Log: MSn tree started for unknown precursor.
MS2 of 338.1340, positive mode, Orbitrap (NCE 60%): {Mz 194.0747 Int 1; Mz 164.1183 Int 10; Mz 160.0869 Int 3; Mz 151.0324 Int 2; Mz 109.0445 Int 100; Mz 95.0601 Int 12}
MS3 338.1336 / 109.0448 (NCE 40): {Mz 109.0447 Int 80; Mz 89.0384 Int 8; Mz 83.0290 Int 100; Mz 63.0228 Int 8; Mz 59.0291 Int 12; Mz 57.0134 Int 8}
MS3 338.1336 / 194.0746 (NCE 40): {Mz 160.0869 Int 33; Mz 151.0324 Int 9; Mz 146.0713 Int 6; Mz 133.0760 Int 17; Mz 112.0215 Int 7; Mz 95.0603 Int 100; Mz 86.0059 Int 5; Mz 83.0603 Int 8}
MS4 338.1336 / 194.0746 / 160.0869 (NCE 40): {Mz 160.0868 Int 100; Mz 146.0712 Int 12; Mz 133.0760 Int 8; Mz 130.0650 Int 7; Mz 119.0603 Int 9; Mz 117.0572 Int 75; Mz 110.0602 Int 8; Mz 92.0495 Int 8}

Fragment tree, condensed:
C16H21FN3O2S+, minus C9H15N3O2S gives C7H6F+
C16H21FN3O2S+, minus C7H9FO2 gives C9H12N3S+, minus H2S gives C9H10N3+
adduct: [M+H]+
formula: C16H20FN3O2S
smiles: Cn1ccc(C2CCCN(S(=O)(=O)Cc3ccccc3F)C2)n1
